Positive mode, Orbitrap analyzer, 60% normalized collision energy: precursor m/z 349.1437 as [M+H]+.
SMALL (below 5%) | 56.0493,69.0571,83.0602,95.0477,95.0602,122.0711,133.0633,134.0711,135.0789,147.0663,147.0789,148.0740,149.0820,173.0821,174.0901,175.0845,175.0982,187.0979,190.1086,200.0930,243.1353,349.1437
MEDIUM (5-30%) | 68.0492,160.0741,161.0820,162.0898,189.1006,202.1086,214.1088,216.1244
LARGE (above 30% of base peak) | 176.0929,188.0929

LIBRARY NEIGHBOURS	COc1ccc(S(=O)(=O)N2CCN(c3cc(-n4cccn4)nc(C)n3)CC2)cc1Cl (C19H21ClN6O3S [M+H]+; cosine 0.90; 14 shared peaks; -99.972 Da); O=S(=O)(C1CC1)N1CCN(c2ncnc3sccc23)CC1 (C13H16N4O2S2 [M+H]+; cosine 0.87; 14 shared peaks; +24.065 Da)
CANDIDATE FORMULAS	C15H20N6O2S (-1.2 ppm), C17H23F3O2S (-1.9 ppm), C10H23F2N4O5P (-2.8 ppm), C12H26F2N2O3S2 (+3.3 ppm); 38 CHNOPSFCl formulas within 5 ppm
FORMULA	C15H20N6O2S
PRECURSOR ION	C15H21N6O2S+
FRAGMENTS	216.1244 C11H14N5+; 214.1088 C11H12N5+; 202.1086 C10H12N5+; 189.1006 C9H11N5+; 188.0929 C9H10N5+; 176.0929 C8H10N5+; 161.0820 C8H9N4+; 68.0492 C4H6N+
GROUPS	sulfonamide; piperazine; pyrazole; pyrimidine
SMILES	Cc1cnn(-c2cc(N3CCN(S(=O)(=O)C4CC4)CC3)ncn2)c1
